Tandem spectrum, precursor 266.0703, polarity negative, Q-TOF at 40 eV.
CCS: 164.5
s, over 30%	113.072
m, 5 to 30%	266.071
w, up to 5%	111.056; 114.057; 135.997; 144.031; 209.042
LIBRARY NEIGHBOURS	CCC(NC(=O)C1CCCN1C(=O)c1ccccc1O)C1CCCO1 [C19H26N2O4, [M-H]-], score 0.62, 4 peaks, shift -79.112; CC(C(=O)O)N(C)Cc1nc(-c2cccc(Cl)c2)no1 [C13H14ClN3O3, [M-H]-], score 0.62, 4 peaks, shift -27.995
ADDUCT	[M-H]-
NEUTRAL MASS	267.0775
FORMULA	C12H14ClN3O2
SMILES	CC(CO)N(C)c1nnc(-c2cccc(Cl)c2)o1
